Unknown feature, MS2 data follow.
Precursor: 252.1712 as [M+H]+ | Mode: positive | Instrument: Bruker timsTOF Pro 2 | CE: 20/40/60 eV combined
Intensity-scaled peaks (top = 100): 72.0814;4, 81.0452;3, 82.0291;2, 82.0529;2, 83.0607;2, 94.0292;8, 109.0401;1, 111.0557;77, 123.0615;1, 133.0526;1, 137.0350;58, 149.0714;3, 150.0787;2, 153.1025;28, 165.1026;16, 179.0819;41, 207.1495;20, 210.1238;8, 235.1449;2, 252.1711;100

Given [M+H]+, one obtains M = 252.1712 - 1.0073 = 251.1639 Da.
There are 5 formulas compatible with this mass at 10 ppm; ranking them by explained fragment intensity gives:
C13H21N3O2 +2.2 ppm, 99%
C8H22ClN7 +5.6 ppm, 15%
C10H22FN3O3 -2.4 ppm, 2%
Annotation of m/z 207.1495 as C12H19N2O+ requires C13H21N3O2; C8H22ClN7 cannot supply it.
Fragment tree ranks C13H21N3O2 first (+2.2 ppm, RDBE 5).
Fragment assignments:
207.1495 C12H19N2O+, loss of formamide (or NH3 + CO) (CH3NO)
179.0819 C9H11N2O2+, loss of C4H11N
153.1025 C8H13N2O+, loss of C5H9NO
137.0350 C6H5N2O2+, loss of C7H17N
111.0557 C5H7N2O+, loss of C8H15NO
Give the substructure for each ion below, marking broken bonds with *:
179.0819 *C(=O)Nc1cncc(OCCC)c1
153.1025 *Nc1cncc(OCCC)c1
137.0350 *Oc1cncc(NC(*)=O)c1
111.0557 *Nc1cncc(O*)c1
Annotation: CCCOc1cncc(NC(=O)C(N)C(C)C)c1, C13H21N3O2
